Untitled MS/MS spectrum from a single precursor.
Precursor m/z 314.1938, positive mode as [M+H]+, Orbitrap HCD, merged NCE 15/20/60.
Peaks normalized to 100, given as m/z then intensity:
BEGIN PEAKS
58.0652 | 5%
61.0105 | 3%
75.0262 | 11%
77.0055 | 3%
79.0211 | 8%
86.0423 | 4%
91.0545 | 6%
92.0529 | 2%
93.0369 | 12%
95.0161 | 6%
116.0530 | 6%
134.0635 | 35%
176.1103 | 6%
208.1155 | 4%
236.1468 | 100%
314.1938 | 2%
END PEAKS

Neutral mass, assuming [M+H]+: 314.1938 - 1.0073 = 313.1865 Da.
Allowing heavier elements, C19H27NOSi fits at +1.1 ppm (RDBE 8).
My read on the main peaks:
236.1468 C13H22NOSi+, loss of benzene (C6H6)
58.0652 C3H8N+, loss of C16H20OSi
Possible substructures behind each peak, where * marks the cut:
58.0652 *CCCN
Taken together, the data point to CC(C)(C)[Si](OCCCN)(c1ccccc1)c1ccccc1 (C19H27NOSi).
